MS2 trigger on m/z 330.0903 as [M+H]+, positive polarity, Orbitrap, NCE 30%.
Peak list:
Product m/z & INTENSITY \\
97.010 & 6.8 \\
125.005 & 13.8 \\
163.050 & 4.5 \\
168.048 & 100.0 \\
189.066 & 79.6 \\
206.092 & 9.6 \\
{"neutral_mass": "329.0834", "fragments": "206.092 C10H12N3O2+, 189.066 C10H9N2O2+, 168.048 C8H10NOS+, 163.050 C8H7N2O2+, 125.005 C6H5OS+, 97.010 C5H5S+", "formula": "C16H15N3O3S", "rdbe": "11", "smiles": "O=C(Cc1cccs1)NCCn1nc(-c2ccco2)ccc1=O"}
